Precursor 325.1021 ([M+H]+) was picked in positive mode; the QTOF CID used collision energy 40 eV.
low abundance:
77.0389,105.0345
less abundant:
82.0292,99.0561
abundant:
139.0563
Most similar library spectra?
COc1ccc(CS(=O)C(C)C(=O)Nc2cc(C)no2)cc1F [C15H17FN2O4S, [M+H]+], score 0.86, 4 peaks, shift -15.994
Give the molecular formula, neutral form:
C15H17FN2O3S
Label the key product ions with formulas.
139.0563 C8H8FO+; 99.0561 C4H7N2O+; 82.0292 C4H4NO+; 77.0389 C6H5+
Candidate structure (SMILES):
Cc1cc(NC(=O)C(C)SCc2ccc(OC)c(F)c2)on1
